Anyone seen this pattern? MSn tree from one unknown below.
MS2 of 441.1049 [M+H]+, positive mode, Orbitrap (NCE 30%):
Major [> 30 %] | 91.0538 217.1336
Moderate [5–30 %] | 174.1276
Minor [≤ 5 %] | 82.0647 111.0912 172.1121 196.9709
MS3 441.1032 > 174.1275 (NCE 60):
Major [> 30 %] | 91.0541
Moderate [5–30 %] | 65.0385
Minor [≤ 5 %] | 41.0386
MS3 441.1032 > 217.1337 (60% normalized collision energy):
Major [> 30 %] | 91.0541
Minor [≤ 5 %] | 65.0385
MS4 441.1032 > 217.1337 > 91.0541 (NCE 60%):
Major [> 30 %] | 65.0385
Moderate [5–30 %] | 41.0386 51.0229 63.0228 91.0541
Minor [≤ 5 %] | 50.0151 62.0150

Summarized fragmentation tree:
C20H22BrN6O+ -(C8H6BrN5O)-> C12H16N+
C20H22BrN6O+ -(C7H5BrN4)-> C13H17N2O+ -(C6H10N2O)-> C7H7+
Q: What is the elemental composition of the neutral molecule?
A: C20H21BrN6O
Q: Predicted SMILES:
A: O=C(NC1CCN(Cc2ccccc2)CC1)c1nnn(-c2ccc(Br)cc2)n1
